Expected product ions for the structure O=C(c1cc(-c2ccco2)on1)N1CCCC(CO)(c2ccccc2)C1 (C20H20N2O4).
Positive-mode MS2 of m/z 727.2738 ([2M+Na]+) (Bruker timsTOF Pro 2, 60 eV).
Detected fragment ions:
91.0543: 16
129.0704: 3
157.1013: 4
200.1079: 13
218.1182: 8
240.0990: 3
375.1311: 100
